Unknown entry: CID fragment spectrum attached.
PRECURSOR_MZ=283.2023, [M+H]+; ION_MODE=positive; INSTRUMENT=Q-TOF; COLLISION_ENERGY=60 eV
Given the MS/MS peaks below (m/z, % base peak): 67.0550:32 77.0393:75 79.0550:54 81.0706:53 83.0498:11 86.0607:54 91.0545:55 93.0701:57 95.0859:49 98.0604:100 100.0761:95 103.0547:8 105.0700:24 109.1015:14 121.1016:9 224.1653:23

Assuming [M+H]+, subtracting the adduct gives 283.2023 - 1.0073 = 282.1950 Da for the neutral.
With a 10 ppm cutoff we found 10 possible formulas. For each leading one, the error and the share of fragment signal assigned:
C15H26N2O3 +2.4 ppm, 99%
C13H23FN6 -6.4 ppm, 60%
C8H23FN8O2 +7.9 ppm, 25%
Discriminating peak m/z 86.0607: C15H26N2O3 explains as C4H8NO+; C13H23FN6 has no candidate.
We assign C15H26N2O3, which fits the MS/MS peaks best (+2.4 ppm; RDBE = 4).
Major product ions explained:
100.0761 C5H10NO+, loss of C10H17NO2
98.0604 C5H8NO+, loss of C10H19NO2
93.0701 C7H9+, loss of C8H18N2O3
91.0545 C7H7+, loss of C8H20N2O3
77.0393 C6H5+, loss of C9H22N2O3
Conclusion: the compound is N(C)C(=O)CCCC(=O)N1CCC2(CCOCC2)C1C, formula C15H26N2O3.
